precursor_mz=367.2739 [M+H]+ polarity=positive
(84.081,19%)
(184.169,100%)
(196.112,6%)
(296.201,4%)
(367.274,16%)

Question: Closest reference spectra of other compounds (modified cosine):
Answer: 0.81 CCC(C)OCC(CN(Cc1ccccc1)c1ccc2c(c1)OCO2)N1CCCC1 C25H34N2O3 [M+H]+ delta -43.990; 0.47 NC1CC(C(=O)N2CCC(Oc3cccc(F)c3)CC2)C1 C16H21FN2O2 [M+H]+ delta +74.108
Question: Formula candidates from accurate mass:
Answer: C16H38N4O3S (+0.4 ppm), C24H34N2O (-1.3 ppm), C17H31FN8 (+2.9 ppm), C21H35FN2O2 (-4.5 ppm); 8 CHNOPSFCl formulas within 5 ppm
Question: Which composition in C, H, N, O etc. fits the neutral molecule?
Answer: C24H34N2O
Question: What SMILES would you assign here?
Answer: CC(C)COCC(CN(Cc1ccccc1)c1ccccc1)N1CCCC1
Question: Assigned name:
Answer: bepridil
Question: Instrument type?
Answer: Orbitrap ID-X
Question: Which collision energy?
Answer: NCE 20%
